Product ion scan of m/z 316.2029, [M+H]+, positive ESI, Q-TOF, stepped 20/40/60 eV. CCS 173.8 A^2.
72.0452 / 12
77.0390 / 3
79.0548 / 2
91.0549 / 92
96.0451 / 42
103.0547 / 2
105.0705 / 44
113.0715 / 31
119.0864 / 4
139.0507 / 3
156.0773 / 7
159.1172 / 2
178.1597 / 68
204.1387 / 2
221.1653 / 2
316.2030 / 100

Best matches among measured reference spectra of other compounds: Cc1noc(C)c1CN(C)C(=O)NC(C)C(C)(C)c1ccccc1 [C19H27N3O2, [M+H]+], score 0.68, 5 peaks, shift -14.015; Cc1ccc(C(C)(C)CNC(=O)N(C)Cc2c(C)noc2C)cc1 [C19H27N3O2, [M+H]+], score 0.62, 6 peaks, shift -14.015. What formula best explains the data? C18H25N3O2. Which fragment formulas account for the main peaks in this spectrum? 178.1597 C12H20N+; 113.0715 C5H9N2O+; 105.0705 C8H9+; 96.0451 C5H6NO+; 91.0549 C7H7+. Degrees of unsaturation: 8. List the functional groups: urea, benzene ring. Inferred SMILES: C(NC(=O)NCc1cc(C)no1)C(Cc1ccccc1)C(C)C.
